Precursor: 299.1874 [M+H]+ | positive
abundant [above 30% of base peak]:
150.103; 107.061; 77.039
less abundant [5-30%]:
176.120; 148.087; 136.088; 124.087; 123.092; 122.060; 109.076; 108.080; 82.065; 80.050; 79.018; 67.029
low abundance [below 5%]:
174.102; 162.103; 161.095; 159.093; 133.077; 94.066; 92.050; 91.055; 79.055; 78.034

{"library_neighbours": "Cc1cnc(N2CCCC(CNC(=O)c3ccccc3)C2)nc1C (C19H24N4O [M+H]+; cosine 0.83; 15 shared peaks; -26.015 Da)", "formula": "C17H22N4O", "precursor_ion": "C17H23N4O+", "fragments": "150.103 C8H12N3+; 107.061 C6H7N2+; 77.039 C6H5+", "groups": "amide; piperazine; pyrimidine; alkyne", "smiles": "C#CC1(C(=O)N2CCN(c3nc(C)cc(C)n3)CC2)CCC1", "name": "2-[4-(1-ethynylcyclobutanecarbonyl)piperazin-1-yl]-4,6-dimethylpyrimidine", "instrument": "Bruker timsTOF Pro 2", "collision_energy": "60 eV", "ccs": "172.5"}
